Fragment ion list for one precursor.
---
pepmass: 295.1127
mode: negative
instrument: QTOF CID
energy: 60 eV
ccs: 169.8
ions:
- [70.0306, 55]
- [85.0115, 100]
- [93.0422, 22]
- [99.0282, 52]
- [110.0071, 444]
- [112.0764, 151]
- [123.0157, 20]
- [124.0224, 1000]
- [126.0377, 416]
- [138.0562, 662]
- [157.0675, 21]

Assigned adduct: [M-H]-. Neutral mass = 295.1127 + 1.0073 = 296.1200 Da.
Taking C14H20N2O3S from the 34 candidates at 10 ppm (+1.7 ppm error, RDBE 6).
Peak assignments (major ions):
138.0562 C7H8NO2-, loss of C7H11NOS
126.0377 C6H8NS-, loss of C8H11NO3
124.0224 C6H6NS-, loss of C8H13NO3
112.0764 C6H10NO-, loss of C8H9NO2S
110.0071 C5H4NS-, loss of C9H15NO3
70.0306 C3H4NO-, loss of C11H15NO2S
Match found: C14H20N2O3S / CCc1cnc(CCNC(=O)C2CCC(C(=O)O)C2)s1
